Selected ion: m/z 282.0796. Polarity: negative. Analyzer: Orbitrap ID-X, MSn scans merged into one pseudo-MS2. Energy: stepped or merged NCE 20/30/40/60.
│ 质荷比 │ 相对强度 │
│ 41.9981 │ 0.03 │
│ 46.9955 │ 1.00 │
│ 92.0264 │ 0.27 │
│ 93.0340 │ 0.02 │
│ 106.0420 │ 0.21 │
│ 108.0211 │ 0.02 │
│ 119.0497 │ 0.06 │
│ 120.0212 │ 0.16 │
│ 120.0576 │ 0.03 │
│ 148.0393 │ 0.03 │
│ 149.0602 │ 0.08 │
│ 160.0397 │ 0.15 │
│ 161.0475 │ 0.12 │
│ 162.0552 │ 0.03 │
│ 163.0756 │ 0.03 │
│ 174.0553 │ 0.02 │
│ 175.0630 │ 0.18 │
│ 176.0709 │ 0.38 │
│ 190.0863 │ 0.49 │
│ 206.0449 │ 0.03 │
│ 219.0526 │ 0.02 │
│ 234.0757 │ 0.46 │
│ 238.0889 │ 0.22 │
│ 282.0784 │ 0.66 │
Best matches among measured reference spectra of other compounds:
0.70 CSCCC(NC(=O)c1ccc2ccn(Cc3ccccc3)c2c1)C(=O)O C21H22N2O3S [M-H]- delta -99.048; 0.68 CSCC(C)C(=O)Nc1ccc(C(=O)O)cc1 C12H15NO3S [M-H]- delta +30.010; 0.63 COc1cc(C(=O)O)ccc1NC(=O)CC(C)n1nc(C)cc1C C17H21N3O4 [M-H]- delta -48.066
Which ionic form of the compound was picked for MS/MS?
[M-H]-
Neutral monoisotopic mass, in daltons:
283.0878
MolecularFormula:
C13H17NO4S
Which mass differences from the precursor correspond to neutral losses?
CH4S (methanethiol) to 234.0757
Molecular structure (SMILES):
COc1ccc(C(=O)NC(CCSC)C(=O)O)cc1
